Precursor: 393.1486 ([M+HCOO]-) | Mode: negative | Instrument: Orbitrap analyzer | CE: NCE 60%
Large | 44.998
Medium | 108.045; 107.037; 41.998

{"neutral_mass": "348.1508", "candidate_formulas": "C18H24N2O3S (-1.1 ppm), C12H27Cl2FN4O2 (+2.5 ppm), C18H27ClF2S (+4.0 ppm); 34 CHNOPSFCl formulas within 5 ppm", "formula": "C18H24N2O3S", "fragments": "108.045 C6H6NO-; 107.037 C6H5NO-; 41.998 CNO-", "diagnostic_ions": "41.998 = cyanate", "smiles": "CCOc1ccccc1NC(=O)NCCC(CCO)c1cccs1"}
